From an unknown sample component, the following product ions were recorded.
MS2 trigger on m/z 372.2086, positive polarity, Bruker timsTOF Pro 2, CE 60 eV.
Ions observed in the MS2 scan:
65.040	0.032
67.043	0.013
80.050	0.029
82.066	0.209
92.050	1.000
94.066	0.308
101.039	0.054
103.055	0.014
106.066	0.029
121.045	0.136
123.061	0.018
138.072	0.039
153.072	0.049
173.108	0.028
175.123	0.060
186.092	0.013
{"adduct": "[M+H]+", "neutral_mass": "371.2009", "precursor_ion": "C21H27FN3O2+", "fragments": "175.123 C11H15N2+, 121.045 C8H6F+, 94.066 C6H8N+, 92.050 C6H6N+, 82.066 C5H8N+", "formula": "C21H26FN3O2", "rdbe": "10", "groups": "amide, methoxy, tertiary amine, benzene ring, pyridine, piperidine, aryl fluoride", "smiles": "N(C(=O)C(C)(OC)c1ccccc1F)C1CCN(Cc2cccnc2)CC1"}
